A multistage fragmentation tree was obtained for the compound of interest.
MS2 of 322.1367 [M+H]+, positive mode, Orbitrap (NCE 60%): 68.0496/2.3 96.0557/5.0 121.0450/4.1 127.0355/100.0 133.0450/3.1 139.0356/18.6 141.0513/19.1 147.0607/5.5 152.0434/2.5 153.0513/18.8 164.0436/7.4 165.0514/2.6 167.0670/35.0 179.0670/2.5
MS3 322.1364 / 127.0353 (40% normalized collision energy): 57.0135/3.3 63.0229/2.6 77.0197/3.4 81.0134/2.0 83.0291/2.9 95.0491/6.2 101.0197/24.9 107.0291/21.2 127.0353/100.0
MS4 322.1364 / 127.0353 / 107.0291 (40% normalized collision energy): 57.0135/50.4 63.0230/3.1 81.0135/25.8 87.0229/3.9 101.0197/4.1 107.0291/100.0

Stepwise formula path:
C16H18F2N3O2+, minus C9H13N3O2 gives C7H5F2+, minus FH gives C7H4F+
formula: C16H17F2N3O2
name: 4-(2,4-difluorophenyl)-N-(1-methyl-1H-pyrazol-4-yl)oxane-4-carboxamide
smiles: c1cc(C2(C(=O)Nc3cnn(C)c3)CCOCC2)c(F)cc1F
